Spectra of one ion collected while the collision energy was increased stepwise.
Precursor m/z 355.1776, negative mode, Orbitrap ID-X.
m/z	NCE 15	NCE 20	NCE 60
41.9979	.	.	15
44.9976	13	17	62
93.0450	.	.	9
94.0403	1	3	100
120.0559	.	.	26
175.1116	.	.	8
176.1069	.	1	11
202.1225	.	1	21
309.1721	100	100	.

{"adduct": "[M+HCOO]-", "fragments": "309.1721 C18H21N4O-, 41.9979 CNO-", "formula": "C18H22N4O", "smiles": "CC(C)(C)c1ccc(C(=O)N2CC(Nc3ccncn3)C2)cc1"}
